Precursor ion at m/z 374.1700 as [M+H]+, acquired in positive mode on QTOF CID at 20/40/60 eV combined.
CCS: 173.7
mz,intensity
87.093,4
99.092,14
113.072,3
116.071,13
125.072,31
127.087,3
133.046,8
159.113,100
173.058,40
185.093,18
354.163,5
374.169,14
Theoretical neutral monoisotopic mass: 373.1613. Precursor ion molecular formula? C17H23F3N3O3+. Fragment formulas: 185.093 C8H13N2O3+; 173.058 C9H8F3+; 159.113 C7H15N2O2+; 116.071 C5H10NO2+; 99.092 C5H11N2+. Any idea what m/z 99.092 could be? C5H11N2+. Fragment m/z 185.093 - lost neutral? C9H10F3N. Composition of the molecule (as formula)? C17H22F3N3O3. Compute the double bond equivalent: 7. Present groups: amide, methoxy, urea, benzene ring, piperazine, trifluoromethyl. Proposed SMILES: COCC(=O)N1CCN(C(=O)NCc2ccc(C(F)(F)F)cc2C)CC1.
